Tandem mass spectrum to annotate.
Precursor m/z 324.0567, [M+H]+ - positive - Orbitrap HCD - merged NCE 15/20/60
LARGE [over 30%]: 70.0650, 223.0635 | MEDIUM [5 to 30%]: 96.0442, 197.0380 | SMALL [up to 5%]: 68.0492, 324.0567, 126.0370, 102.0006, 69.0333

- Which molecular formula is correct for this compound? C14H14ClN3O2S
- Give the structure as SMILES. O=C(Nc1ccccc1Cl)N1CCC(Oc2nccs2)C1
